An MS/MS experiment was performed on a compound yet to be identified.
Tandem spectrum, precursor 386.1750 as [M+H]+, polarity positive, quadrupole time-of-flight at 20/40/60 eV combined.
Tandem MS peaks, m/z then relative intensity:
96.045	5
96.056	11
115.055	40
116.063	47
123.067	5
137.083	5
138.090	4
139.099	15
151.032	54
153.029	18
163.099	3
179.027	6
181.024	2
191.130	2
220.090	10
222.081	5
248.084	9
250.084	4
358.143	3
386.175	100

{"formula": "C20H24ClN5O", "smiles": "CN(Cc1nccc(N)n1)C1CCN(C(=O)C2(c3cccc(Cl)c3)CC2)C1"}
